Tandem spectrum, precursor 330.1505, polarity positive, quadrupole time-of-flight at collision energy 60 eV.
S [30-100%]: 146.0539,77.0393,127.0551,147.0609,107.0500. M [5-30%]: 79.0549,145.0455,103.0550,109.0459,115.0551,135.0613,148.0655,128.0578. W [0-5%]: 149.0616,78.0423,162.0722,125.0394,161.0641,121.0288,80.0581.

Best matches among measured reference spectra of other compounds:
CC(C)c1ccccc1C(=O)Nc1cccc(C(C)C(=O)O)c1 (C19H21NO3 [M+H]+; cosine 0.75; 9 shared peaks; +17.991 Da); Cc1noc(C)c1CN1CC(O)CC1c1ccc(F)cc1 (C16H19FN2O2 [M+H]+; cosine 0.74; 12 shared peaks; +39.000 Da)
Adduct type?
[M+H]+
Which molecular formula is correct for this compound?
C19H20FNO3
Going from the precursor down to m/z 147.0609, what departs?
C9H13NO3
Substructure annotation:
amide; alcohol; benzene ring; pyrrolidine; aryl fluoride
Propose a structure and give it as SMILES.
N1(C(=O)CCOc2ccccc2)CC(O)CC1c1cccc(F)c1
